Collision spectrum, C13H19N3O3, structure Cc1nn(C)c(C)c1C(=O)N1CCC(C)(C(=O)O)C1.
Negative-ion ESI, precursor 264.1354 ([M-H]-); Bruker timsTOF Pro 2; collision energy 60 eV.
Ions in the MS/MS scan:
93.0450/14.4 [C5H5N2-] 94.0524/24.8 107.0620/40.7 [C6H7N2-] 109.0766/100.0 [C6H9N2-] 160.0640/18.8 [C9H8N2O-]
